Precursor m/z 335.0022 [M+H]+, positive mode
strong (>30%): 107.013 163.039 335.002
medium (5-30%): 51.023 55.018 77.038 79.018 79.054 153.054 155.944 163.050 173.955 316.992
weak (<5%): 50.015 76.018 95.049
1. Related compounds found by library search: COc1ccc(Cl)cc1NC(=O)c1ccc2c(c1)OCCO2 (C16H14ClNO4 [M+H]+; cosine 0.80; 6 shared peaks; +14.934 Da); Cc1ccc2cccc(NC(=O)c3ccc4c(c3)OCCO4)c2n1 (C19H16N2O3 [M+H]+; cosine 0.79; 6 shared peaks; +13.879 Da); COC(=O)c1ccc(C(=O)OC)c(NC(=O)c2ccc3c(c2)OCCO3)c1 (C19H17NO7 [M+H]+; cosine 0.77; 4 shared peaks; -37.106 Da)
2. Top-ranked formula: C14H11BrN2O3
3. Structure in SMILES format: O=C(Nc1ccc(Br)cn1)c1ccc2c(c1)OCCO2
4. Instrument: Orbitrap ID-X, MSn scans merged into one pseudo-MS2
5. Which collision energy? stepped or merged NCE 20/30/40/60
